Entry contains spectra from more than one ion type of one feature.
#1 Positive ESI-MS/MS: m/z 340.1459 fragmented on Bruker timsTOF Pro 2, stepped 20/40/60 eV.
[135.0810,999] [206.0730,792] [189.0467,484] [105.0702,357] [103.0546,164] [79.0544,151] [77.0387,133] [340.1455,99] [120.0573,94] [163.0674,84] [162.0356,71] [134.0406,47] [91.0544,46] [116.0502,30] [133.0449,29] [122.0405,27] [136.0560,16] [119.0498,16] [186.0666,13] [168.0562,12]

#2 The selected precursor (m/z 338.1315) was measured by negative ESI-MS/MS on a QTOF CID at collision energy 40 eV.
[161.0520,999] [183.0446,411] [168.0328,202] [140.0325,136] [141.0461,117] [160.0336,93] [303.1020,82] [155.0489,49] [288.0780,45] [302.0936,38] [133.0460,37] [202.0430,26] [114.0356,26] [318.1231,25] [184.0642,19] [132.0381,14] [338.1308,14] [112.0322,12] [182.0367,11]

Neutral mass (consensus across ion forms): 339.1386 from 340.1459 as [M+H]+, 339.1388 from 338.1315 as [M-H]-
{"formula": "C19H18FN3O2", "fragments": "from the [M-H]- precursor, 303.1020 C18H13N3O2-, 288.0780 C17H10N3O2-, 168.0328 C10H4N2O-, 161.0520 C9H6FN2-, 141.0461 C9H5N2-", "smiles": "O(C)c1cccc(C(C)NC(=O)c2c[nH]nc2-c2ccccc2F)c1", "name": "3-(2-fluorophenyl)-N-[1-(3-methoxyphenyl)ethyl]-1H-pyrazole-4-carboxamide"}
